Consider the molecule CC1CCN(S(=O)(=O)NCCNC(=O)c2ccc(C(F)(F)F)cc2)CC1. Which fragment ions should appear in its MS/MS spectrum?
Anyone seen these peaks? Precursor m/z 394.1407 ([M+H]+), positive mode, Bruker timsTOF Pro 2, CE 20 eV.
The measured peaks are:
strong (>30%): 100.112 [C6H14N+] 216.064 [C10H9F3NO+] 394.142 [C16H23F3N3O3S+]
medium (5-30%): 173.021 [C8H4F3O+] 179.086 215.079 [C10H10F3N2+] 295.037 [C10H10F3N2O3S+]
weak (<5%): 376.132 [C16H21F3N3O2S+]
